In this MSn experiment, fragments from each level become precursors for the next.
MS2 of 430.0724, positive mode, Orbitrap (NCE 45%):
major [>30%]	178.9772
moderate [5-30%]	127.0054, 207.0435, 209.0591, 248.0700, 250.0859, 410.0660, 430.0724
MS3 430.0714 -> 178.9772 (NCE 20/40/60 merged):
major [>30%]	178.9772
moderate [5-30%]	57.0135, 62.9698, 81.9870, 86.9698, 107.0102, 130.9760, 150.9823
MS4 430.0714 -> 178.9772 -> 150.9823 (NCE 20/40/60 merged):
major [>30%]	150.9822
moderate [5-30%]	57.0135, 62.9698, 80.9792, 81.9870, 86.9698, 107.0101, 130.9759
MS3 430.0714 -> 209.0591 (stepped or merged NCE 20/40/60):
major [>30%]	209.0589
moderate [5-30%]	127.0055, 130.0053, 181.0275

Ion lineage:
C17H16ClF3N5OS+ -(C11H14ClN5)-> C6H2F3OS+ -(CO)-> C5H2F3S+
C17H16ClF3N5OS+ -(C8H6F3NOS)-> C9H10ClN4+
1. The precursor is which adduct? [M+H]+
2. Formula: C17H15ClF3N5OS
3. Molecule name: 1-{6-CHLORO-[1,2,4]TRIAZOLO[4,3-A]PYRIDIN-3-YL}-4-[5-(TRIFLUOROMETHYL)THIOPHENE-2-CARBONYL]-1,4-DIAZEPANE
4. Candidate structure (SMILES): O=C(c1ccc(C(F)(F)F)s1)N1CCCN(c2nnc3ccc(Cl)cn23)CC1
